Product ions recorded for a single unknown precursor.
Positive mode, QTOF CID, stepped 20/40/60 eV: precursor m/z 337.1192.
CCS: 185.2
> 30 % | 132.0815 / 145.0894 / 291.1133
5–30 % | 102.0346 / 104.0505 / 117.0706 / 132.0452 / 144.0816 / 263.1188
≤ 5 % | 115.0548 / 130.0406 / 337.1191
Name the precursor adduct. [M+H]+. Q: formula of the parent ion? C19H17N2O4+. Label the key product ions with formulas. 291.1133 C18H15N2O2+; 145.0894 C10H11N+; 132.0815 C9H10N+; 117.0706 C9H9+; 102.0346 C7H4N+. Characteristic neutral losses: CH2O2 (formic acid (or H2O + CO)) to 291.1133. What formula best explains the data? C19H16N2O4. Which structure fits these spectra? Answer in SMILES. N#Cc1ccc(OCC(=O)N2CCc3ccccc3C2C(=O)O)cc1.
